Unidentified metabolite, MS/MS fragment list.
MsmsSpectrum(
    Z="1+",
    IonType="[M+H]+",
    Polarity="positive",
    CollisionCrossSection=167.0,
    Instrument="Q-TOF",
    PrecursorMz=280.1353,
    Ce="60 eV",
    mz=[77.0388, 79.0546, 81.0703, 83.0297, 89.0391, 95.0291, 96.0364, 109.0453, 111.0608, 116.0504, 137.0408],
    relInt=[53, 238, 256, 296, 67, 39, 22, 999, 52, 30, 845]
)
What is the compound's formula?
C15H18FNO3
Which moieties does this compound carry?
carboxylic acid, amide, benzene ring, aryl fluoride
What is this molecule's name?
4-(2-fluoro-4-methylbenzamido)cyclohexane-1-carboxylic acid
Annotated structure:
Cc1ccc(C(=O)NC2CCC(C(=O)O)CC2)c(F)c1
